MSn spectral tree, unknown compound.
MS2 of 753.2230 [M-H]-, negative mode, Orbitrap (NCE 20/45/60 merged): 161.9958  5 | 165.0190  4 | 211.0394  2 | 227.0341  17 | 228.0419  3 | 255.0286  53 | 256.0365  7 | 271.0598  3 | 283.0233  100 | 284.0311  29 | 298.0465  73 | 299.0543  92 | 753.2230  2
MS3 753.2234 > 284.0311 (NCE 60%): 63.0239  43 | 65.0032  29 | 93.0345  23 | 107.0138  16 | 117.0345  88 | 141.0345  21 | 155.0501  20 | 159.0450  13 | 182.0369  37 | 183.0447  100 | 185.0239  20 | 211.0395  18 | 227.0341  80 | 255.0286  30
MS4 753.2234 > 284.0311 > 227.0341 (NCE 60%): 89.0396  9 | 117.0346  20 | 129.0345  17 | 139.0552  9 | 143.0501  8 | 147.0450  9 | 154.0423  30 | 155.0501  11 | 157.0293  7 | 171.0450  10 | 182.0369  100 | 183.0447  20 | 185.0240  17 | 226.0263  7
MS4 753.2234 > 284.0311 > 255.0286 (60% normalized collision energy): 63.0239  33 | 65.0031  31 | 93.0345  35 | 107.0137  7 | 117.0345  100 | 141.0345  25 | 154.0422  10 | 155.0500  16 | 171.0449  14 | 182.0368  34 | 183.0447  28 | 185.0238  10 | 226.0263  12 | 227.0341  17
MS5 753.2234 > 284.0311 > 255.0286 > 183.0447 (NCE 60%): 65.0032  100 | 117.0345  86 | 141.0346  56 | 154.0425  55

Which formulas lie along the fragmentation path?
C34H41O19- -(C19H33O13)-> C15H8O6- -(CHO)-> C14H7O5-
formula	C34H42O19
np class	Shikimates and Phenylpropanoids; Flavonoids
smiles	COc1cc(O)c2c(=O)c(OC3OC(COC4OC(C)C(O)C(OC5OC(C)C(O)C(O)C5O)C4O)C(O)C(O)C3O)c(-c3ccc(O)cc3)oc2c1
name	Catharticin
